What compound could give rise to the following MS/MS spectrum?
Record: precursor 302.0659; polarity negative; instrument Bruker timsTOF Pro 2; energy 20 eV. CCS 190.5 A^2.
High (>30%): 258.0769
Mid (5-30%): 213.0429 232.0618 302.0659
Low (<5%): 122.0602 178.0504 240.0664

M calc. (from [M-H]-): 302.0659 + 1.0073 = 303.0732 Da
Accurate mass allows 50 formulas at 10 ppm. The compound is C15H13NO6 (-3.7 ppm, 10 rings plus double bonds).
Fragment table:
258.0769 C14H12NO4-, loss of carbon dioxide (CO2)
232.0618 C12H10NO4-, loss of C3H2O2
Substructures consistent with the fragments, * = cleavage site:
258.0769 *c1ccc(CNC(=O)c2cccc3c2OCCO3)o1
Final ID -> O=C(O)c1ccc(CNC(=O)c2cccc3c2OCCO3)o1 | C15H13NO6
